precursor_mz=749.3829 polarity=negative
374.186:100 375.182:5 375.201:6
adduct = [2M-H]-
formula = C23H25N3O2
fragments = 374.186 C23H24N3O2-
instrument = Bruker timsTOF Pro 2
collision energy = 40 eV
ccs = 268.7
